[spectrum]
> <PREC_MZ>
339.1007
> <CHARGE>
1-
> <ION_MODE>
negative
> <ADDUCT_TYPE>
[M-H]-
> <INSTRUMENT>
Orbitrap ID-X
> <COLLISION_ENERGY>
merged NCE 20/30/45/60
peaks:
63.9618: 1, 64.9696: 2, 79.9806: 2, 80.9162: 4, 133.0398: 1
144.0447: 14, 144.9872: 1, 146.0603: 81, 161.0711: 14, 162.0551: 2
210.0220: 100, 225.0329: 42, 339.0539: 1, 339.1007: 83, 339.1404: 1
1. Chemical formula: C15H20N2O5S
2. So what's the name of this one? N-[(2-oxo-1,2,3,4-tetrahydroquinolin-6-yl)sulfonyl]norleucine
3. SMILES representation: CCCCC(NS(=O)(=O)c1ccc2c(c1)CCC(=O)N2)C(=O)O
